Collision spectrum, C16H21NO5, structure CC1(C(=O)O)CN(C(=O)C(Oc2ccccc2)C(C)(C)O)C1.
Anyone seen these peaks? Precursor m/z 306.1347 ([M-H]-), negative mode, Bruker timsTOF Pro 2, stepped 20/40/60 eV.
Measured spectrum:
85.028[3] (C4H5O2-);93.034[100] (C6H5O-);
105.034[5] (C7H5O-);114.055[24] (C5H8NO2-);
146.097[98] (C10H12N-);176.108[14] (C11H14NO-);
204.103[58] (C12H14NO2-);248.093[87] (C13H14NO4-);
306.134[45] (C16H20NO5-)
